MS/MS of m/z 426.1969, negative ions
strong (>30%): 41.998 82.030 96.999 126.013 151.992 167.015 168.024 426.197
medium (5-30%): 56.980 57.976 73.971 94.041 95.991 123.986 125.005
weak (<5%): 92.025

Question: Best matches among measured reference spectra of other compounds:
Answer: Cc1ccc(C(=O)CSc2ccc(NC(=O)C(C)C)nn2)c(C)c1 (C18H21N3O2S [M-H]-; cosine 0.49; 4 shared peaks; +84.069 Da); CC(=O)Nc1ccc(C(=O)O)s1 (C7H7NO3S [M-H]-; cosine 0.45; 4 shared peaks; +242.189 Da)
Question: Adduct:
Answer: [M-H]-
Question: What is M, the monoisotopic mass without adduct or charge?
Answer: 427.2042
Question: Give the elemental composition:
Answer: C22H29N5O2S
Question: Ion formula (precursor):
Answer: C22H28N5O2S-
Question: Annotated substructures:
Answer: amide; tertiary amine; thioether; benzene ring; piperazine
Question: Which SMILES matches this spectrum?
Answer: CC(=O)Nc1ccc(SCCCC(=O)N2CCN(CCc3ccccc3)CC2)nn1
Question: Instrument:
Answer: Orbitrap ID-X, MSn scans merged into one pseudo-MS2
Question: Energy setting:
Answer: NCE 20/40/45/60 merged
